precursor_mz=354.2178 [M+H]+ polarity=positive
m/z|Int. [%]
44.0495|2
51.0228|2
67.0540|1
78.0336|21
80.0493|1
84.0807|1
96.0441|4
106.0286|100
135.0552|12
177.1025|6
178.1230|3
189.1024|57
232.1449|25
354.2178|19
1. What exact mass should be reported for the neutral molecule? 353.2103
2. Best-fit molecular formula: C21H27N3O2
3. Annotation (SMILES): Cc1ccc(C)c(OCCNC2CCN(C(=O)c3ccncc3)CC2)c1
4. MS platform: Orbitrap ID-X
5. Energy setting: NCE 20/30/60 merged
